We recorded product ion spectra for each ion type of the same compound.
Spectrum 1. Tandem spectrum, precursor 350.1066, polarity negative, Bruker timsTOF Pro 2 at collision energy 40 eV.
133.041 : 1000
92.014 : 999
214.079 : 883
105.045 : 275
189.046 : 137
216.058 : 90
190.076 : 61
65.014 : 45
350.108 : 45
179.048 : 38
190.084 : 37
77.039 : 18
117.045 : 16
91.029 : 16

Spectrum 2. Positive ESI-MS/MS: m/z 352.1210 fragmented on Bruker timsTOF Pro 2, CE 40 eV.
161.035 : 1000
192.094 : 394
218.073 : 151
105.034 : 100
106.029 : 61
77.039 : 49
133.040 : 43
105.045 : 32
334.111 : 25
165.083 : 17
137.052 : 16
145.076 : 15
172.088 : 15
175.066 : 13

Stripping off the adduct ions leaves 351.1139 from 350.1066 as [M-H]-; 351.1137 from 352.1210 as [M+H]+.
From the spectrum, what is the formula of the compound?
C18H14FN5O2
Which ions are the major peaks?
from the [M-H]- precursor, 216.058 C11H7FN3O-; 133.041 C7H5N2O-; 105.045 C6H5N2-; 65.014 C3HN2-
Deduced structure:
c1(-c2cc(C(=O)Nc3ccc(-n4cc(C)cn4)c(F)c3)n[nH]2)ccco1
What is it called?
N-[3-fluoro-4-(4-methyl-1H-pyrazol-1-yl)phenyl]-5-(furan-2-yl)-1H-pyrazole-3-carboxamide
